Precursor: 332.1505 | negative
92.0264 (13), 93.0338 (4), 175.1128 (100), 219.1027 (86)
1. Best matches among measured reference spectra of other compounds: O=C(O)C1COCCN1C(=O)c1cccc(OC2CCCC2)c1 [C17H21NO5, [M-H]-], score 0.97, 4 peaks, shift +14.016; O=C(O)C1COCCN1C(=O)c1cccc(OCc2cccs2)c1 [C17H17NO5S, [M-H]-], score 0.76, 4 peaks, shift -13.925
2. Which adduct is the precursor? [M-H]-
3. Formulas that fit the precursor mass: C18H23NO5 (+0.5 ppm), C13H24ClN5O3 (+3.0 ppm), C13H23F4NO4 (+4.4 ppm), C22H23NS (+8.0 ppm), C14H19N7O3 (+8.5 ppm); 39 CHNOPSFCl formulas within 10 ppm
4. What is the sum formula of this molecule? C18H23NO5
5. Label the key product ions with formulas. 219.1027 C13H15O3-; 175.1128 C12H15O-; 93.0338 C6H5O-; 92.0264 C6H4O-
6. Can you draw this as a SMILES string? C1CCCCC1Oc1cccc(C(=O)N2CCOCC2C(=O)O)c1
7. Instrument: Bruker timsTOF Pro 2
8. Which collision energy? 40 eV
9. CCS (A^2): 179.5
